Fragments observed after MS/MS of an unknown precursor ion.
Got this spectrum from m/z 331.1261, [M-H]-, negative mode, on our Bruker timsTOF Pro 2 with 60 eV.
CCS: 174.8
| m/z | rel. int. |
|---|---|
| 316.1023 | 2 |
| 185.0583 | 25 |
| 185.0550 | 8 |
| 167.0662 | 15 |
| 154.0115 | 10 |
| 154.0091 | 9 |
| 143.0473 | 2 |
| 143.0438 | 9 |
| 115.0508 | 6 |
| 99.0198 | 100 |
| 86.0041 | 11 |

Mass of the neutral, [M-H]- basis: 331.1261 + 1.0073 = 332.1334 Da
Mass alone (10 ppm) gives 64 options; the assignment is C15H19F3N2O3, error -4.2 ppm, RDBE 6.
Peak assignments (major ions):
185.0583 C10H8F3-, loss of C5H10N2O3
167.0662 C10H9F2-, loss of C5H9FN2O3
115.0508 C4H7N2O2-, loss of C11H11F3O
99.0198 C3H3N2O2-, loss of C12H15F3O
Which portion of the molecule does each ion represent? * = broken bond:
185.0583 *C(C)(C)c1cccc(C(F)(F)F)c1
115.0508 *NCC(=O)NCCO
99.0198 *NC(=O)CNC(*)=O
Output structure CC(C)(C(=O)NCC(=O)NCCO)c1cccc(C(F)(F)F)c1, formula C15H19F3N2O3.
